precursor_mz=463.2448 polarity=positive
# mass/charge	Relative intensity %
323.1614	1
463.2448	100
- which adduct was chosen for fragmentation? [M+H]+
- State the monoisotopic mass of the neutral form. 462.2379
- Formula: C25H30N6O3
- Enter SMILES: Nc1ccc(-c2nc(N3CC4CCC(C3)O4)c3cnn(C4CCC5(CC4)OCCO5)c3n2)cc1
- Instrument: Orbitrap ID-X
- Which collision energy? NCE 20%
